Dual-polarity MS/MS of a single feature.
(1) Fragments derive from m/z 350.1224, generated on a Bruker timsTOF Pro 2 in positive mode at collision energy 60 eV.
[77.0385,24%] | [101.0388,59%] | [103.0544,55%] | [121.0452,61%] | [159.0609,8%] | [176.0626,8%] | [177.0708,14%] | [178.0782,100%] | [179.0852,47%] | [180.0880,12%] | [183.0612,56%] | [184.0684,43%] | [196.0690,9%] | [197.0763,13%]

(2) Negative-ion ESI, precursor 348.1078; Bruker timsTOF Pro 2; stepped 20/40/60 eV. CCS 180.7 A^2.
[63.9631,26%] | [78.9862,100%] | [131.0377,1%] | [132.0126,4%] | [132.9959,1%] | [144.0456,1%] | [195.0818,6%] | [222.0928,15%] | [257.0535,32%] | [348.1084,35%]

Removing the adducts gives 349.1151 from 350.1224 as [M+H]+; 349.1151 from 348.1078 as [M-H]-.
FORMULA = C18H20FNO3S
FRAGMENTS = from the [M-H]- precursor, 257.0535 C11H12FNO3S-; 222.0928 C15H12NO-; 132.0126 C4H6NO2S-; 78.9862 CH3O2S-; 63.9631 O2S-
SMILES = N(C(=O)CCS(C)(=O)=O)C(Cc1ccccc1)c1ccccc1F
